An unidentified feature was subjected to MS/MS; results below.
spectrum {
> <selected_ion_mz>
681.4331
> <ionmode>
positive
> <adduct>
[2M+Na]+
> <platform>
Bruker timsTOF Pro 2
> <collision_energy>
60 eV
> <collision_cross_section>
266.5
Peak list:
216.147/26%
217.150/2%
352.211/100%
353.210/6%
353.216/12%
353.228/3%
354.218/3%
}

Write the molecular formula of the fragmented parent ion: C36H54N10NaO2+
For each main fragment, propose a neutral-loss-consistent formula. 352.211 C18H27N5NaO+; 216.147 C11H19N3Na+
State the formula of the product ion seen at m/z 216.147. C11H19N3Na+
Composition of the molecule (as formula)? C18H27N5O
Write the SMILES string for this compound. CCCc1cc(C(=O)N2CCCCC2Cn2nc(C)cc2C)[nH]n1
